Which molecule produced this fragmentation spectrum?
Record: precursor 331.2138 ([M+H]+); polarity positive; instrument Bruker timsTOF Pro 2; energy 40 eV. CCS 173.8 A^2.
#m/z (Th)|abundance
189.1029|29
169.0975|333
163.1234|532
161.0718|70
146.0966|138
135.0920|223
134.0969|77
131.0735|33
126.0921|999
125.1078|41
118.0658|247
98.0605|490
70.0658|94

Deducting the [M+H]+ adduct from the precursor gives 331.2138 - 1.0073 = 330.2065 Da.
Candidates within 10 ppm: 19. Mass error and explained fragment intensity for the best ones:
C15H27FN4O3 -0.6 ppm, 85%
C16H31N2O3P -2.1 ppm, 85%
C18H26N4O2 +2.9 ppm, 100%
C15H30N4O2S -7.3 ppm, 84%
C11H23FN10O +7.5 ppm, 87%
Fragments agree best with C18H26N4O2, which has 8 rings plus double bonds and a +2.9 ppm error.
Can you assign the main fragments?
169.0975 C8H13N2O2+, loss of C10H14N2
163.1234 C10H15N2+, loss of C8H12N2O2
146.0966 C10H12N+, loss of C8H15N3O2
135.0920 C8H11N2+, loss of C10H16N2O2
134.0969 C9H12N+, loss of C9H15N3O2
126.0921 C7H12NO+, loss of C11H15N3O
118.0658 C8H8N+, loss of C10H19N3O2
98.0605 C5H8NO+, loss of C13H19N3O
70.0658 C4H8N+, loss of C14H19N3O2; pyrrolinium (proline/pyrrolidine immonium)
Result: N-[3-(2-oxopyrrolidin-1-yl)propyl]-3-(phenylamino)pyrrolidine-1-carboxamide | C18H26N4O2 | O=C1CCCN1CCCNC(=O)N1CCC(Nc2ccccc2)C1
